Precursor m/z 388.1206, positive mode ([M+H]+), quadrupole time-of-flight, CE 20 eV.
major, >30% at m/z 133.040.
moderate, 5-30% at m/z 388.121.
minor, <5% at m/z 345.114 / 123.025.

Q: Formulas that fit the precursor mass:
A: C15H22ClN5O3S (+0.3 ppm), C21H14FN5O2 (+0.4 ppm), C11H21N3O12 (+2.1 ppm), C24H21NS2 (+4.6 ppm); 131 CHNOPSFCl formulas within 10 ppm
Q: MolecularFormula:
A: C21H14FN5O2
Q: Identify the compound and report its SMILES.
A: N#Cc1ccc(-c2nc(-c3cccc(NC(=O)c4ccccc4F)c3)no2)n1C
